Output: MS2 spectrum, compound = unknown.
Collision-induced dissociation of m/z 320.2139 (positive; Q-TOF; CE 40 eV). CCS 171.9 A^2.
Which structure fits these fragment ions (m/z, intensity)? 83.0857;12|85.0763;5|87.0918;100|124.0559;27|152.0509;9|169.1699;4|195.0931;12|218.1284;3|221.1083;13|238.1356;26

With [M+H]+ as the ion type, we get M = 320.2139 - 1.0073 = 319.2066.
The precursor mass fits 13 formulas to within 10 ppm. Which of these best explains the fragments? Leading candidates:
C18H26FN3O +2.0 ppm, 100%
C21H25N3 +5.6 ppm, 86%
C11H23F2N9 +6.8 ppm, 96%
Preferred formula C18H26FN3O -- +2.0 ppm, RDBE 7, strongest fragment support.
Can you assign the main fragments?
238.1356 C12H17FN3O+, loss of C6H10
221.1083 C12H14FN2O+, loss of C6H13N
195.0931 C10H12FN2O+, loss of C8H15N
152.0509 C8H7FNO+, loss of C10H20N2
124.0559 C7H7FN+, loss of C11H20N2O
87.0918 C4H11N2+, loss of C14H16FNO
83.0857 C6H11+, loss of C12H16FN3O
These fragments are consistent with 1-(4-cyclohexylpiperazin-1-yl)-3-(5-fluoropyridin-3-yl)propan-1-one, C18H26FN3O (O=C(CCc1cncc(F)c1)N1CCN(C2CCCCC2)CC1).
